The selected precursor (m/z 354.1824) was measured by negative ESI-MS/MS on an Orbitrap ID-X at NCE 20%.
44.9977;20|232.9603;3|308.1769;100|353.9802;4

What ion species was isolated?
[M+HCOO]-
Mass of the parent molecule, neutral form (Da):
309.1841
Possible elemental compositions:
C19H23N3O (+0.3 ppm), C9H21F2N9O (+1.6 ppm), C14H23F4N3 (+4.5 ppm); 6 CHNOPSFCl formulas within 5 ppm
What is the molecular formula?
C19H23N3O
Annotated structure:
Cc1nc2ccc(NC(=O)CC3CC4CCC3C4)cc2nc1C
